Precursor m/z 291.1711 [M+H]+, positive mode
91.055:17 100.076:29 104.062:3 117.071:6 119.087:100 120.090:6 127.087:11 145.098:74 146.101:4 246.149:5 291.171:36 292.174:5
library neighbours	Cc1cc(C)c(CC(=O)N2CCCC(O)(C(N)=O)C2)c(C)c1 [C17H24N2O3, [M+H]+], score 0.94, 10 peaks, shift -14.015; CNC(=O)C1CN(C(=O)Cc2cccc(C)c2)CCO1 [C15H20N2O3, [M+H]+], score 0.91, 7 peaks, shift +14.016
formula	C16H22N2O3
fragments	145.098 C6H13N2O2+; 127.087 C6H11N2O+; 119.087 C9H11+; 100.076 C5H10NO+; 91.055 C7H7+
smiles	Cc1cccc(C)c1CC(=O)N1CCCC(O)(C(N)=O)C1
instrument	Bruker timsTOF Pro 2
collision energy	20/40/60 eV combined
ccs	165.2
